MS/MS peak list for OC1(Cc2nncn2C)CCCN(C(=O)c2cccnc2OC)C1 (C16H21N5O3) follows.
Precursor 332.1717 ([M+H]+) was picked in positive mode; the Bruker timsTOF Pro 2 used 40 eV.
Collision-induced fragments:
78.034=6 (C5H4N+) / 80.050=4 (C5H6N+) / 96.081=5 (C6H10N+) / 98.072=4 (C4H8N3+) / 112.088=3 (C5H10N3+) / 122.024=6 (C6H4NO2+) / 136.040=100 (C7H6NO2+) / 193.145=4
